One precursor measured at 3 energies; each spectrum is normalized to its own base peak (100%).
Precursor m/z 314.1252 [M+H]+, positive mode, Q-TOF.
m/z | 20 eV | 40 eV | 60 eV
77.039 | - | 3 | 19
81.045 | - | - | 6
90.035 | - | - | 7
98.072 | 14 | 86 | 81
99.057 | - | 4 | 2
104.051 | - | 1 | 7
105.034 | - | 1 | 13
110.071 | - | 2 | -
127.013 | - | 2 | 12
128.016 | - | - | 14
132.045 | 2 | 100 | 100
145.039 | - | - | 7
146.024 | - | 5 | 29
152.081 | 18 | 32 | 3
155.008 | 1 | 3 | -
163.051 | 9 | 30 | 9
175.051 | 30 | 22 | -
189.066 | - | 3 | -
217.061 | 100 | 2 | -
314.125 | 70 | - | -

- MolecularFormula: C15H15N5O3
- Candidate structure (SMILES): Cn1nccc1NC(=O)CCn1c(=O)[nH]c(=O)c2ccccc21
